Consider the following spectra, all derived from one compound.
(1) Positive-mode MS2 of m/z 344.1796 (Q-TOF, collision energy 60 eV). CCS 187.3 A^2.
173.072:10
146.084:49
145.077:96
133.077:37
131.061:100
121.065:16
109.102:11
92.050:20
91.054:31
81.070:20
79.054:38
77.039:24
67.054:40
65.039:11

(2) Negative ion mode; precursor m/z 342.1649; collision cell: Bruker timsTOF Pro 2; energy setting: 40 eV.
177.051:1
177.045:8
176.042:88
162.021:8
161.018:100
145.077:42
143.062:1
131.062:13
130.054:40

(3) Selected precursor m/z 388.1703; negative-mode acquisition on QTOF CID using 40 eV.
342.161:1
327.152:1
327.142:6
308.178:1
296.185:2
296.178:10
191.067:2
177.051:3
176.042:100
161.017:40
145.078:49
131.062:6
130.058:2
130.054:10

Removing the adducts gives 343.1723 from 344.1796 as [M+H]+; 343.1722 from 342.1649 as [M-H]-; 343.1721 from 388.1703 as [M+HCOO]-.
- Top-ranked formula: C19H25N3OS
- Major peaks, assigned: from the [M-H]- precursor, 176.042 C9H8N2S-; 161.018 C8H5N2S-; 145.077 C9H9N2-; 130.054 C8H6N2-
- Annotation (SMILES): CSCc1nc2ccccc2n1CC(=O)NCCC1=CCCCC1
